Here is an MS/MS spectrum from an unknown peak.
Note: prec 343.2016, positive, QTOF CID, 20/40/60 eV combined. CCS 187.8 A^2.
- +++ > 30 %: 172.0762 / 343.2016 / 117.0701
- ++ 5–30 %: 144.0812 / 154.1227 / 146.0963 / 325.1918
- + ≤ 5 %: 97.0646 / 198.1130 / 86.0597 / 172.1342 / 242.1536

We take [M+H]+, so the intact neutral weighs 343.2016 - 1.0073 = 342.1943 Da.
Accurate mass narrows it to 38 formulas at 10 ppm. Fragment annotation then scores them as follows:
C20H26N2O3 -0.1 ppm, 90%
C11H28FN6O3P -0.4 ppm, 70%
C10H24F2N8O3 +1.1 ppm, 59%
C13H23FN8O2 +4.5 ppm, 40%
C16H22N8O +7.8 ppm, 87%
C20H26N2O3 (-0.1 ppm, RDBE 9) gives the best fit to the product ions.
Fragment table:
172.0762 C11H10NO+, loss of C9H17NO2
154.1227 C9H16NO+, loss of C11H11NO2
146.0963 C10H12N+, loss of C10H15NO3
144.0812 C10H10N+, loss of C10H17NO3
117.0701 C9H9+, loss of C11H18N2O3
These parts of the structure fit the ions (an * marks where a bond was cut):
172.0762 *C(=O)c1cc2c(C)c(C)ccc2[nH]1
146.0963 *c1cc2c(C)c(C)ccc2[nH]1
144.0812 *c1cc2c(C)c(C)ccc2[nH]1
Record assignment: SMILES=Cc1ccc2[nH]c(C(=O)N3CC(C)OC4(CCOCC4)C3)cc2c1C; formula=C20H26N2O3
